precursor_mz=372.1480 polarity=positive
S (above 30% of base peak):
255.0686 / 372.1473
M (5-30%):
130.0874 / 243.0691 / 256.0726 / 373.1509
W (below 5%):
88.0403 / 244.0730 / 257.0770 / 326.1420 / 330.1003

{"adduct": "[M+H]+", "formula": "C20H22ClN3O2", "groups": "carboxylic acid; tertiary amine; benzene ring; imidazole; aryl chloride", "name": "2-{[(1-benzyl-5-chloro-1H-1,3-benzodiazol-2-yl)methyl](propan-2-yl)amino}acetic acid", "smiles": "CC(C)N(CC(=O)O)Cc1nc2cc(Cl)ccc2n1Cc1ccccc1", "instrument": "Bruker timsTOF Pro 2", "collision_energy": "20 eV", "ccs": "187.8"}
